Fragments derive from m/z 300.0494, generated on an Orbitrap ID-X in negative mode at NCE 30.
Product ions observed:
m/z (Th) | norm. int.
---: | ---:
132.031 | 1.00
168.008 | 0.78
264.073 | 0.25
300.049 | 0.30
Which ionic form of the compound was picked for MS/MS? [M-H]-
Suggest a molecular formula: C10H12ClN5O4
Formula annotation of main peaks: 264.073 C10H10N5O4-, 168.008 C5H3ClN5-, 132.031 C5H2N5-
Losses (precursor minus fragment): ClH (hydrogen chloride) to 264.073; C5H8O4 (an anhydropentose) to 168.008
Which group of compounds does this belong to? Purine nucleosides
Biosynthetic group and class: Carbohydrates; Nucleosides; Purine nucleos(t)ides
What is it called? 2-Chloroadenosine
Predicted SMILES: Nc1nc(Cl)nc2c1ncn2C1OC(CO)C(O)C1O
